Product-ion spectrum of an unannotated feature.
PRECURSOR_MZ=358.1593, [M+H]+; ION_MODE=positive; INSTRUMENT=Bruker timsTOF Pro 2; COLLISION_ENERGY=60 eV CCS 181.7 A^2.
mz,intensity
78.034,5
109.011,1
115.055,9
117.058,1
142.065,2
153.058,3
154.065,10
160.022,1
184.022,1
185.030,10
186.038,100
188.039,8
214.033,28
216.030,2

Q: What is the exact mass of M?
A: 357.1511
Q: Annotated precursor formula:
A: C19H24N3O2S+
Q: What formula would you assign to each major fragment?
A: 214.033 C12H8NOS+; 186.038 C11H8NS+; 185.030 C11H7NS+; 78.034 C5H4N+
Q: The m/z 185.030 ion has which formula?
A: C11H7NS+
Q: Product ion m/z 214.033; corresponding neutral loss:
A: C7H16N2O
Q: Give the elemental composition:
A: C19H23N3O2S
Q: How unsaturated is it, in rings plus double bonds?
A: 10
Q: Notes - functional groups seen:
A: amide, benzene ring, pyridine
Q: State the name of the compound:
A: N-tert-butyl-2-{[4-(pyridin-2-ylsulfanyl)phenyl]formamido}propanamide
Q: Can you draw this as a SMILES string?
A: CC(NC(=O)c1ccc(Sc2ccccn2)cc1)C(=O)NC(C)(C)C
